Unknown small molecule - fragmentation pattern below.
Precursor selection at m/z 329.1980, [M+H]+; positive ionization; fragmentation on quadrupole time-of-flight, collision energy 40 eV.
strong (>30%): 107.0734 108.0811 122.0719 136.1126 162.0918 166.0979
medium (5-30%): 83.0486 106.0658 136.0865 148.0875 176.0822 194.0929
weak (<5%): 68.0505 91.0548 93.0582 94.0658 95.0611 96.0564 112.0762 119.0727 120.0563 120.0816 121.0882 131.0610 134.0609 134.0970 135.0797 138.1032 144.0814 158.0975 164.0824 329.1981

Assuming [M+H]+, what neutral mass results? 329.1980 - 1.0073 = 328.1907 Da.
30 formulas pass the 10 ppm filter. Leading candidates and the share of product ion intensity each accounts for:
C15H25FN4O3 -1.1 ppm, 94%
C18H24N4O2 +2.4 ppm, 96%
C11H21FN10O +7.1 ppm, 92%
C15H28N4O2S -7.8 ppm, 94%
Parsimony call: C18H24N4O2 (+2.4 ppm, RDBE 9) beats C15H25FN4O3, which covers the fragments equally but needs more heteroatom kinds.
Fragments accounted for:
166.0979 C8H12N3O+, loss of C10H13NO
136.1126 C9H14N+, loss of C9H11N3O2
122.0719 C6H8N3+, loss of C12H17NO2
108.0811 C7H10N+, loss of C11H15N3O2
107.0734 C7H9N+, loss of C11H16N3O2
Structural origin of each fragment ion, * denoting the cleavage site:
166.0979 *Cc1nnc(C2CCOCC2)[nH]1
136.1126 *N(CC)c1ccccc1C
108.0811 *N(*)c1ccccc1C
107.0734 *N(*)c1ccccc1C
Spectrum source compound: Cc1ccccc1N(CC)C(=O)Cc1nnc(C2CCOCC2)[nH]1, C18H24N4O2.
